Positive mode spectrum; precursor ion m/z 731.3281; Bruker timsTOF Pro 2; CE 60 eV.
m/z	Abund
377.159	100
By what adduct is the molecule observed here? [2M+Na]+. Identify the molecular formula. C19H22N4O3.
